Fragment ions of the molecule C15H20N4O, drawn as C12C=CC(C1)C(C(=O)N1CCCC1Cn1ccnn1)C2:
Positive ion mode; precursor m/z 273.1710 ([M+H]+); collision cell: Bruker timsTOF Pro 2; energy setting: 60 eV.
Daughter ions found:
mz,intensity
67.054,13
77.039,70
79.055,53
80.049,12
80.062,35
84.081,100
91.055,55
93.033,42
93.070,48
96.045,7
98.059,6
103.054,7
121.065,88
125.107,9
138.091,15
150.092,12
164.107,26
Collision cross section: 157.0
